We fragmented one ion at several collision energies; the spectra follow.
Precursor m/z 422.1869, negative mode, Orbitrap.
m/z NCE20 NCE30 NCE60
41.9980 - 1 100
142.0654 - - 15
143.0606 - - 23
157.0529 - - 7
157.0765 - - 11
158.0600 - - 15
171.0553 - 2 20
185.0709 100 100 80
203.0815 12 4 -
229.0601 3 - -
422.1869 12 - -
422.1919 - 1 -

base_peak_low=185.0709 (C11H9N2O-); base_peak_high=41.9980 (CNO-)
ADDUCT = [M-H]-
FRAGMENTS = 185.0709 C11H9N2O-; 171.0553 C10H7N2O-; 158.0600 C10H8NO-; 157.0765 C10H9N2-; 143.0606 C9H7N2-; 142.0654 C10H8N-; 41.9980 CNO-
FORMULA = C27H25N3O2
SMILES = c1cccc(C(CCNC(=O)Cn2cnc(-c3ccccc3)cc2=O)c2ccccc2)c1
